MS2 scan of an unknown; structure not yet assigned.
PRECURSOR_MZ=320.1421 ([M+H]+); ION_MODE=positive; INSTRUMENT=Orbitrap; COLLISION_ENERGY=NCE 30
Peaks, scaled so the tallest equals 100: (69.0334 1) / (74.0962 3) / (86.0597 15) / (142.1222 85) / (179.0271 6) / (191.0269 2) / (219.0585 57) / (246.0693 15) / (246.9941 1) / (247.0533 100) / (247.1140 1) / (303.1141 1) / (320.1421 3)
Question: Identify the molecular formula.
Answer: C16H21N3O2S
Question: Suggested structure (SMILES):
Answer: CCC(C)NC(=O)CCCn1nc(-c2cccs2)ccc1=O
